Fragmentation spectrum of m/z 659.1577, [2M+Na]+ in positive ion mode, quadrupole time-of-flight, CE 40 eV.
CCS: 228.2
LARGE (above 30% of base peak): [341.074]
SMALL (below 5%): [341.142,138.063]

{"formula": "C13H16F2N2O3S", "precursor_ion": "C26H32F4N4NaO6S2+", "fragments": "341.074 C13H16F2N2NaO3S+"}
